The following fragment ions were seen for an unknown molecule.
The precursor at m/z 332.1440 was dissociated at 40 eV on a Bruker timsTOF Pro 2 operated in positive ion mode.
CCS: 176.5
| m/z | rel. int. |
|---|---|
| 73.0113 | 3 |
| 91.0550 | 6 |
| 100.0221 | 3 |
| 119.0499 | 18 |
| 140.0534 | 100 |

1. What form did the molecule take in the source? [M+H]+
2. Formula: C17H21N3O2S
3. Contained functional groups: amide, benzene ring, thiazole
4. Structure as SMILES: Cc1cnc(C(C)(C)NC(=O)CNC(=O)c2ccccc2C)s1
